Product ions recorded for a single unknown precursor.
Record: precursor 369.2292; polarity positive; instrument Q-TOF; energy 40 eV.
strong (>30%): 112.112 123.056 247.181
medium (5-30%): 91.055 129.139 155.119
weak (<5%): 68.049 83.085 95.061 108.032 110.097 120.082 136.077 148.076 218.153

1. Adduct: [M+H]+
2. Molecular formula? C21H28N4O2
3. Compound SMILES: CCc1[nH]ncc1C(=O)N1CC(C)C(CCNC(=O)Cc2ccccc2)C1
4. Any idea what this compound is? rac-N-{2-[(3R,4R)-1-(5-ethyl-1H-pyrazole-4-carbonyl)-4-methylpyrrolidin-3-yl]ethyl}-2-phenylacetamide
